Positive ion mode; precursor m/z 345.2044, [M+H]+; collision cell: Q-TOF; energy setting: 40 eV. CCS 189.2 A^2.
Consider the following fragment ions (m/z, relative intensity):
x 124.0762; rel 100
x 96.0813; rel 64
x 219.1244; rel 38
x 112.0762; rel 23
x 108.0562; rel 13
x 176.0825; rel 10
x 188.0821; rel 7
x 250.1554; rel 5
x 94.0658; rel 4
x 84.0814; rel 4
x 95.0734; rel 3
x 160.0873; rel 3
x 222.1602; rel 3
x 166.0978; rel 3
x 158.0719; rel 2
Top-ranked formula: C17H24N6O2
Structure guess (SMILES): CCCCc1nc(CN2CCC(C(=O)Nc3ncccn3)CC2)no1
